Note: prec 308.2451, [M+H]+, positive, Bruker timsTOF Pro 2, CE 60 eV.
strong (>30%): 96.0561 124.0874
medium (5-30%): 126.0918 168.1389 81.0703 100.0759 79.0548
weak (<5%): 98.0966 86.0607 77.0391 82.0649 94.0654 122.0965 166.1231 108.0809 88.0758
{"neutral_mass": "307.2372", "precursor_ion": "C16H30N5O+", "fragments": "168.1389 C10H18NO+; 126.0918 C7H12NO+; 124.0874 C6H10N3+; 96.0561 C4H6N3+; 81.0703 C6H9+", "diagnostic_ions": "100.0759 = methylene-morpholinium", "formula": "C16H29N5O", "rdbe": "5", "groups": "secondary amine, tertiary amine, morpholine", "name": "N-[(2-ethyl-5-methyl-2H-1,2,3-triazol-4-yl)methyl]-2-(morpholin-4-yl)cyclohexan-1-amine", "smiles": "c1(CNC2CCCCC2N2CCOCC2)nn(CC)nc1C"}
